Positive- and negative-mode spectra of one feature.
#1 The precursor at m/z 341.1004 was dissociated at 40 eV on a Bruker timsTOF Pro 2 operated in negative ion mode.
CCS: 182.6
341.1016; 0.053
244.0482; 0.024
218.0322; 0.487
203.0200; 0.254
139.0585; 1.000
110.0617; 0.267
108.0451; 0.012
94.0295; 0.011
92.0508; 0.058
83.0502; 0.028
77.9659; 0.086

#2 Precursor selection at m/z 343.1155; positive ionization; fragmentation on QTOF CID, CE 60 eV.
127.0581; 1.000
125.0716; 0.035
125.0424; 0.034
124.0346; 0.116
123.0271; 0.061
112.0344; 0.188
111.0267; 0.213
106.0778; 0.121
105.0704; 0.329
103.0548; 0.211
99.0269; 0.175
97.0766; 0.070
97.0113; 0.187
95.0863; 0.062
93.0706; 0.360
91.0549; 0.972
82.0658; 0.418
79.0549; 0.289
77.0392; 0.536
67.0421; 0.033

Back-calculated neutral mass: 342.1077 from 341.1004 as [M-H]-; 342.1082 from 343.1155 as [M+H]+.
Anyone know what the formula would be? C15H22N2O3S2. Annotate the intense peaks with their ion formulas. from the [M+H]+ precursor, 127.0581 C7H11S+; 124.0346 C7H8S+; 123.0271 C7H7S+; 97.0766 C5H9N2+; 82.0658 C5H8N+. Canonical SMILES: Cc1noc(C)c1CCNS(=O)(=O)c1ccc(C(C)(C)C)s1.
